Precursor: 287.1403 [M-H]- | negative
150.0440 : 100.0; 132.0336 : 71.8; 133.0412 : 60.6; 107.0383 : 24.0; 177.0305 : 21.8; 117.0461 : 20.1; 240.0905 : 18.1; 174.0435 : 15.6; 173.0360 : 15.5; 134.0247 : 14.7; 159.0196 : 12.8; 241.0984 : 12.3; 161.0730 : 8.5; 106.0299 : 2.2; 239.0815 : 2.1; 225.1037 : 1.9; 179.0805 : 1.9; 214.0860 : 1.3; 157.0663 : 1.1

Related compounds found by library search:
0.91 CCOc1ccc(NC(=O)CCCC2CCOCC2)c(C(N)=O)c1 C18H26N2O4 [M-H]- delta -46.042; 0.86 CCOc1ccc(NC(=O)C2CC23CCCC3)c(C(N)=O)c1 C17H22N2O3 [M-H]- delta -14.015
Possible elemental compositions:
C16H20N2O3 (+0.6 ppm), C14H22F2N2S (+1.4 ppm), C13H24ClF3O (+2.8 ppm), C16H23ClF2 (+6.7 ppm); 21 CHNOPSFCl formulas within 10 ppm
Based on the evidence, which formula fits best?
C16H20N2O3
Annotate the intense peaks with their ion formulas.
240.0905 C14H12N2O2-, 177.0305 C8H5N2O3-, 174.0435 C9H6N2O2-, 150.0440 C7H6N2O2-, 133.0412 C7H5N2O-, 132.0336 C7H4N2O-, 117.0461 C7H5N2-, 107.0383 C6H5NO-
The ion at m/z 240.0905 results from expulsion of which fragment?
C2H7O
Detected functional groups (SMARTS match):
amide, benzene ring
Tentative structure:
CCOc1ccc(NC(=O)CC2C=CCC2)c(C(N)=O)c1
Which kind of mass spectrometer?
Bruker timsTOF Pro 2
Energy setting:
40 eV
CCS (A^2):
175.5
